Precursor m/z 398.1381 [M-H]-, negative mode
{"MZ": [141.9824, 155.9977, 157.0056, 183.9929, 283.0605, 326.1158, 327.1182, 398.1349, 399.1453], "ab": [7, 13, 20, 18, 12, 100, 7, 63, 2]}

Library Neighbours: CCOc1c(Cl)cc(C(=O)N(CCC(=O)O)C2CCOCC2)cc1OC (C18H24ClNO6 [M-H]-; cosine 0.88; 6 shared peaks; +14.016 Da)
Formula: C19H26ClNO6
Rdbe: 7
Smiles: COc1cc(C(=O)N(CCC(=O)O)C2CCOCC2)cc(Cl)c1OC(C)C
Instrument: Bruker timsTOF Pro 2
Collision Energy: 20/40/60 eV combined
Ccs: 205.6
